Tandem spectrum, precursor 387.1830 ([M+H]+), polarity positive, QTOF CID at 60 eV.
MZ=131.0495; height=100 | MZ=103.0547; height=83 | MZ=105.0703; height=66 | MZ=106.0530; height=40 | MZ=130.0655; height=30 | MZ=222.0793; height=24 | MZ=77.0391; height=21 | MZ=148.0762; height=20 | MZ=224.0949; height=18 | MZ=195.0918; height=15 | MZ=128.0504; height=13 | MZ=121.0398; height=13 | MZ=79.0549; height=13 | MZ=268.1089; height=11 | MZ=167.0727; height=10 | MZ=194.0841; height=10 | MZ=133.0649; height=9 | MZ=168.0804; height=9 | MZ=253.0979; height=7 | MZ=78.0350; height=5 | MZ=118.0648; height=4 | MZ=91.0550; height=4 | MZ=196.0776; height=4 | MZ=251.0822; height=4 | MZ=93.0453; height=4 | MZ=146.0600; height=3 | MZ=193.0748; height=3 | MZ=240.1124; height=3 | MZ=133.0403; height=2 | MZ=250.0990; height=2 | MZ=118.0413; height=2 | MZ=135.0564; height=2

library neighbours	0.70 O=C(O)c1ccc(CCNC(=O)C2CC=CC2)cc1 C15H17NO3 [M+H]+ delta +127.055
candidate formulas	C22H27ClN2O2 (-1.0 ppm), C16H22N10S (+2.0 ppm), C23H22N4O2 (+3.7 ppm), C12H22N10O5 (-4.5 ppm), C16H27FN6S2 (+9.0 ppm); 91 CHNOPSFCl formulas within 10 ppm
formula	C23H22N4O2
smiles	NC(=O)c1cccc(CCNc2ccc(C(=O)N3CCc4ccccc43)cn2)c1
